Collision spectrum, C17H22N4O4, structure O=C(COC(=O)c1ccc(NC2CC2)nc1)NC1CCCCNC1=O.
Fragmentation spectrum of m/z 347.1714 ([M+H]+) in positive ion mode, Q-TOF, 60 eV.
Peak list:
strong (>30%): 78.0341 [C5H4N+] 106.0657 [C7H8N+] 118.0530 [C7H6N2+] 133.0767 [C8H9N2+] 161.0713 [C9H9N2O+] 179.0822 [C9H11N2O2+]
medium (5-30%): 77.0388 [C6H5+] 79.0543 [C6H7+] 84.0805 [C5H10N+] 93.0452 [C5H5N2+] 121.0399 [C6H5N2O+] 132.0687 [C8H8N2+] 134.0607 [C8H8NO+] 139.0500 [C6H7N2O2+] 151.0503 [C7H7N2O2+] 163.0501 [C8H7N2O2+]
Ion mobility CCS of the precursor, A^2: 190.8
